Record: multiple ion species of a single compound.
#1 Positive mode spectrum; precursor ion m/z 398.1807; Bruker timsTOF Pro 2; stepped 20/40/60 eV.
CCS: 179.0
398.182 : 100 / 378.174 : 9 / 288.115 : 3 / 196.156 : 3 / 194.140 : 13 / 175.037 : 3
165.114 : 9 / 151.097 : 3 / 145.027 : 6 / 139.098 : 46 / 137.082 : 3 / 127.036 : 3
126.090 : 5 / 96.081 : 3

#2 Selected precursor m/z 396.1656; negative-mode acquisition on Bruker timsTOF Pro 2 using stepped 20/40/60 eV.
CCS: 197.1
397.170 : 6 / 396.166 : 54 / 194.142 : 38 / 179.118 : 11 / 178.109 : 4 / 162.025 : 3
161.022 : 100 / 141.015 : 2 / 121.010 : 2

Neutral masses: 397.1734 from 398.1807 as [M+H]+, 397.1729 from 396.1656 as [M-H]-.
Formula: C18H22F3N5O2
Fragments: from the [M-H]- precursor, 194.142 C9H16N5-; 178.109 C8H12N5-; 161.022 C7H4F3O-
Smiles: c1ccc(C(F)(F)F)cc1OCC(=O)N1CCC(c2nc(N(C)C)n[nH]2)CC1
Name: 1-{4-[3-(dimethylamino)-1H-1,2,4-triazol-5-yl]piperidin-1-yl}-2-[3-(trifluoromethyl)phenoxy]ethan-1-one
